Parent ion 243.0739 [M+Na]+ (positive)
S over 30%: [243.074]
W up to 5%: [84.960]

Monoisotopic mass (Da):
220.0848
What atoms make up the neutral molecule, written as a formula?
C11H12N2O3
MS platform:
Orbitrap ID-X
CE:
stepped or merged NCE 20/30/60
